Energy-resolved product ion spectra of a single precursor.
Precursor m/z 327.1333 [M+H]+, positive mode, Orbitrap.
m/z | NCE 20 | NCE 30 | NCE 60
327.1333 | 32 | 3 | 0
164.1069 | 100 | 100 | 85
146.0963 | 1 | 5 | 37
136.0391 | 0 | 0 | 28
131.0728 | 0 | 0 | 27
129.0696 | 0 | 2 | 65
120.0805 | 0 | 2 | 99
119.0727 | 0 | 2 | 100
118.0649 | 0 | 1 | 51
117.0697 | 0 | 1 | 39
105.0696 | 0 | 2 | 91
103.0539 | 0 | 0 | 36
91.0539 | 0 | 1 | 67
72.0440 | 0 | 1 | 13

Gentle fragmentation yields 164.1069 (C10H14NO+) as the main ion, while stronger fragmentation makes 119.0727 (C8H9N+) the main ion.
Fragments	164.1069 C10H14NO+, 146.0963 C10H12N+, 136.0391 C7H6NO2+, 131.0728 C9H9N+, 129.0696 C10H9+, 120.0805 C8H10N+, 119.0727 C8H9N+, 118.0649 C8H8N+
Formula	C18H18N2O4
Smiles	O=C(Nc1ccc2c(c1)OCO2)N1CCOC(c2ccccc2)C1
